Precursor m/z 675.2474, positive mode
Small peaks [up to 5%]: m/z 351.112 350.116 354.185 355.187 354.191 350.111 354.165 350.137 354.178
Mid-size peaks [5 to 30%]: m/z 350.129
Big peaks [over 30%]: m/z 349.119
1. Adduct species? [2M+Na]+
2. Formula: C15H22N2O4S
3. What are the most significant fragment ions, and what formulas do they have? 349.119 C15H22N2NaO4S+
4. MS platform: Bruker timsTOF Pro 2
5. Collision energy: 20 eV
6. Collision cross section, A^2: 248.9
